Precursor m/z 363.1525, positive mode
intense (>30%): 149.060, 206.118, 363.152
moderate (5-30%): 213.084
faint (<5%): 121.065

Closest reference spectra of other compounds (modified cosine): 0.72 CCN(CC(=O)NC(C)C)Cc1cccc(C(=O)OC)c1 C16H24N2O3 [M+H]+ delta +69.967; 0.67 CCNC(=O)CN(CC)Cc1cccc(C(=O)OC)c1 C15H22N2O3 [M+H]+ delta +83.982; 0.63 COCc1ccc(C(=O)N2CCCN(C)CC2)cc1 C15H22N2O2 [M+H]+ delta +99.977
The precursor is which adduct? [M+H]+
Formulas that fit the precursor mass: C19H20F2N2O3 (+2.8 ppm), C13H22F4N2O5 (-3.5 ppm), C15H24F5O2P (+5.0 ppm); 90 CHNOPSFCl formulas within 10 ppm
From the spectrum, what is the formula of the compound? C19H20F2N2O3
Which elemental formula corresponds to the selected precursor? C19H21F2N2O3+
What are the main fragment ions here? 213.084 C10H11F2N2O+, 206.118 C12H16NO2+, 149.060 C9H9O2+
Tentative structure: CCN(CC(=O)Nc1c(F)cccc1F)Cc1ccc(C(=O)OC)cc1
Compound: methyl 4-[({[(2,6-difluorophenyl)carbamoyl]methyl}(ethyl)amino)methyl]benzoate
Instrument: Bruker timsTOF Pro 2
CE: 20 eV
CCS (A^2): 185.1
